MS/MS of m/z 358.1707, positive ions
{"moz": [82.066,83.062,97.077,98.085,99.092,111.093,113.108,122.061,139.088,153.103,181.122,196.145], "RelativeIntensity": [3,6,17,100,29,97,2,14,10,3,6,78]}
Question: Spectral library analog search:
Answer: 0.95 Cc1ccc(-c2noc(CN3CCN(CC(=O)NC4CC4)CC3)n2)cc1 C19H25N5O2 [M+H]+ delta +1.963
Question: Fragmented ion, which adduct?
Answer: [M+H]+
Question: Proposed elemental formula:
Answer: C18H23N5OS
Question: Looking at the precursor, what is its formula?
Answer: C18H24N5OS+
Question: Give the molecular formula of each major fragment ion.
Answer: 196.145 C10H18N3O+; 111.093 C6H11N2+; 98.085 C5H10N2+
Question: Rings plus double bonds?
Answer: 10
Question: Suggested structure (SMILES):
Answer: O=C(CN1CCN(Cc2nnc(-c3ccccc3)s2)CC1)NC1CC1
Question: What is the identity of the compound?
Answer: N-cyclopropyl-2-{4-[(5-phenyl-1,3,4-thiadiazol-2-yl)methyl]piperazin-1-yl}acetamide
Question: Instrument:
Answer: Bruker timsTOF Pro 2
Question: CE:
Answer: 40 eV
Question: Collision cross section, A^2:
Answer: 190.9
